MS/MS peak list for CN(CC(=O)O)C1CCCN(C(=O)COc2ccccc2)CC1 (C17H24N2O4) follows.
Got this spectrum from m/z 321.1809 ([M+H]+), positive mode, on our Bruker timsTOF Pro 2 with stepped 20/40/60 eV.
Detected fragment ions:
intermediate: 79.0548; 98.0971; 110.0968; 204.1388; 321.1807 | dominant: 77.0390; 107.0500; 232.1336
